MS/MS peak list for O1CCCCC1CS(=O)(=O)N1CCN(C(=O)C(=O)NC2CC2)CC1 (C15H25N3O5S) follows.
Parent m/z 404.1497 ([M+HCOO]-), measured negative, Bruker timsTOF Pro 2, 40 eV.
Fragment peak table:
#Product m/z,int [%],annotation
63.962,4,O2S-
64.970,4,HO2S-
75.988,5,
85.077,4,C4H9N2-
149.038,28,C4H9N2O2S-
149.042,11,
153.066,32,C7H9N2O2-
178.056,10,C6H12NO3S-
196.109,100,C9H14N3O2-
247.109,27,
247.113,7,C10H19N2O3S-
247.116,4,
358.146,5,C15H24N3O5S-
